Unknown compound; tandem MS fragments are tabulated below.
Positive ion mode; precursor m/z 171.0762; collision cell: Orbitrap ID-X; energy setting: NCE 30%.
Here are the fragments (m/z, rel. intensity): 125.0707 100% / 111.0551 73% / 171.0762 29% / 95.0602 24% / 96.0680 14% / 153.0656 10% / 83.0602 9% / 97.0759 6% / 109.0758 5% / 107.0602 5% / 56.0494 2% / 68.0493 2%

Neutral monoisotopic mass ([M+H]+): 171.0762 - 1.0073 = 170.0689 Da
2 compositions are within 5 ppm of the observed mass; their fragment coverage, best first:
C7H10N2O3 -1.3 ppm, 100%
C5H12F2N2S 0.0 ppm, 1%
Peak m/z 125.0707 is consistent with C6H9N2O+, a subformula of C7H10N2O3 but not of C5H12F2N2S.
Fragment-based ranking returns C7H10N2O3; error = -1.3 ppm, RDBE = 4.
Going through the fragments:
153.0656 C7H9N2O2+, loss of water (H2O)
125.0707 C6H9N2O+, loss of formic acid (or H2O + CO) (CH2O2)
111.0551 C5H7N2O+, loss of C2H4O2
109.0758 C6H9N2+, loss of CH2O3
107.0602 C6H7N2+, loss of CH4O3
97.0759 C5H9N2+, loss of C2H2O3
96.0680 C5H8N2+, loss of C2H3O3
95.0602 C5H7N2+, loss of C2H4O3
83.0602 C4H7N2+, loss of C3H4O3
Conclusion: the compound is OC(=O)C(O)Cc1cnn(C)c1, formula C7H10N2O3.
